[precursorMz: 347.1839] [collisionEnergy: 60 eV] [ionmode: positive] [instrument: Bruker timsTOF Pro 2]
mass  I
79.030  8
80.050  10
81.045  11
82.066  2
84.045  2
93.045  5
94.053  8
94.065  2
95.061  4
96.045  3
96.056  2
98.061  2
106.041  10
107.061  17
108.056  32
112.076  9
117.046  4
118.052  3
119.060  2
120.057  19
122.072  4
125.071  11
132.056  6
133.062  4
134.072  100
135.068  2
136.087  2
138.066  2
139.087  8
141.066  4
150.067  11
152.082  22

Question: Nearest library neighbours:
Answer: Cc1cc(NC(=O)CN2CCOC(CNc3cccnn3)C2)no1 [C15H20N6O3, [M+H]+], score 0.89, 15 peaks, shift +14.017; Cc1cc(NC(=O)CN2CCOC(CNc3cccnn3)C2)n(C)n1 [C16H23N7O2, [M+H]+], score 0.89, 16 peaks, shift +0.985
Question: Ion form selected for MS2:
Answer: [M+H]+
Question: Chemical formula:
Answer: C16H22N6O3
Question: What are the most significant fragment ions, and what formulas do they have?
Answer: 152.082 C7H10N3O+; 134.072 C7H8N3+; 120.057 C6H6N3+; 108.056 C5H6N3+; 107.061 C6H7N2+
Question: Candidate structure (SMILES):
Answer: Cn1c(CN2CCOC(CNc3cccnn3)C2)cc(=O)n(C)c1=O
